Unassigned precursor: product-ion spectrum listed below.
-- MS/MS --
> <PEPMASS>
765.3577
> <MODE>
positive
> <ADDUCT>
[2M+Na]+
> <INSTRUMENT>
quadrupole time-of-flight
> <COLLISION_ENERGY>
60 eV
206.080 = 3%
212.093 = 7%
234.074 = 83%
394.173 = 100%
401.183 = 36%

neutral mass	371.1845
precursor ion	C40H50N6NaO8+
fragments	394.173 C20H25N3NaO4+
formula	C20H25N3O4
smiles	CC(C)c1ccc(-c2noc(CCC(=O)N3CCC(C)(C(=O)O)C3)n2)cc1
